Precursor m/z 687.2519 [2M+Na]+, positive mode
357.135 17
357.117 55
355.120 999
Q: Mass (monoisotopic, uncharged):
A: 332.1307
Q: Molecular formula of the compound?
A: C16H20N4O2S
Q: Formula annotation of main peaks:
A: 355.120 C16H20N4NaO2S+
Q: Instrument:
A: Bruker timsTOF Pro 2
Q: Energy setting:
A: 60 eV
Q: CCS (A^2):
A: 269.3
